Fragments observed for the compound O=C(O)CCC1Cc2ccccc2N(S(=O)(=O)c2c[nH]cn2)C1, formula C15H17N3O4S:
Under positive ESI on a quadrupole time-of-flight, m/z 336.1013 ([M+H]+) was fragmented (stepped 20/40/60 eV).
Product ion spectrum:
106.0657 / 5 "C7H8N+", 118.0654 / 15 "C8H8N+", 130.0655 / 10 "C9H8N+", 131.0736 / 7 "C9H9N+", 132.0814 / 45 "C9H10N+", 143.0737 / 5 "C10H9N+", 144.0812 / 19 "C10H10N+", 146.0958 / 6 "C10H12N+", 204.1029 / 7 "C12H14NO2+", 205.1103 / 100 "C12H15NO2+", 318.0906 / 10 "C15H16N3O3S+", 336.1027 / 12 "C15H18N3O4S+"
Ion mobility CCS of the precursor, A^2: 169.7
